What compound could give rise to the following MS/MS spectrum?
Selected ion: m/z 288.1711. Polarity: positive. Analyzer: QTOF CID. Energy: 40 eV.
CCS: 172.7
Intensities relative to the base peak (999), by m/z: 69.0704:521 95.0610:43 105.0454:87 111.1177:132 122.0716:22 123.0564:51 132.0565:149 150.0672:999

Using [M+H]+, the arithmetic 288.1711 - 1.0073 gives 287.1638 Da for M.
A 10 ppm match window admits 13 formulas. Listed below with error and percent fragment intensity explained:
C9H21N9S -0.8 ppm, 93%
C16H21N3O2 +1.6 ppm, 100%
C14H26NO3P -4.2 ppm, 100%
C15H26ClNO2 -4.8 ppm, 98%
Tie-break: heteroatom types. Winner C16H21N3O2 (+1.6 ppm, RDBE 8); runner-up C14H26NO3P needs more element kinds.
Explaining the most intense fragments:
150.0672 C7H8N3O+, loss of C9H14O
132.0565 C7H6N3+, loss of C9H16O2
123.0564 C6H7N2O+, loss of C10H15NO
111.1177 C8H15+, loss of C8H7N3O2
105.0454 C6H5N2+, loss of C10H17NO2
95.0610 C5H7N2+, loss of C11H15NO2
69.0704 C5H9+, loss of C11H13N3O2
Rough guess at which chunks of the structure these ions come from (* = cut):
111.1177 *C1CCC(C)(C)CC1
Record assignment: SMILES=Cc1ccc(-c2noc(C3CCC(C)(C)CC3)n2)c(=O)[nH]1; formula=C16H21N3O2
